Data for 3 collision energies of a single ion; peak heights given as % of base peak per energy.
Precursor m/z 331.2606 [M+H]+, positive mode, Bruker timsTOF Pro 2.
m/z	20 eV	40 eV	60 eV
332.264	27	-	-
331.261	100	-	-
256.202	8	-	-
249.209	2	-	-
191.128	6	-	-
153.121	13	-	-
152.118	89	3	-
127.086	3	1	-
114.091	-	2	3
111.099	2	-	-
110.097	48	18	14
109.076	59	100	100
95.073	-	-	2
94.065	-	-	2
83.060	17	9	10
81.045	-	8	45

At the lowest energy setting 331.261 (C18H31N6+) is the base peak; at the highest, 109.076 (C6H9N2+) is.
Assigned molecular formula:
C18H30N6
Give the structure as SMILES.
CCn1cc(CN(C)CC2CCCN(C)C2c2cncn2C)cn1
